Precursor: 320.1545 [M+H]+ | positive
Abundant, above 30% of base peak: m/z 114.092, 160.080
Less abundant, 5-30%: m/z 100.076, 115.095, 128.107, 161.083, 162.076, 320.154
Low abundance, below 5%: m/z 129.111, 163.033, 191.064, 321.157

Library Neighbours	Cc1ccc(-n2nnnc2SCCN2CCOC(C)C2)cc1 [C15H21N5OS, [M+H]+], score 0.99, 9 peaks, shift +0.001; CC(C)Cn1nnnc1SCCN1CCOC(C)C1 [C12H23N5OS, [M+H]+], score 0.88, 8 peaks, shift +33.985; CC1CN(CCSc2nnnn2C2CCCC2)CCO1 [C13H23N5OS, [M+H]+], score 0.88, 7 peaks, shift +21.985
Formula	C15H21N5OS
Fragments	160.080 C7H14NOS+, 114.092 C6H12NO+, 100.076 C5H10NO+
Smiles	Cc1cccc(-n2nnnc2SCCN2CCOCC2C)c1
Instrument	Bruker timsTOF Pro 2
Collision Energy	20 eV
Ccs	175.5
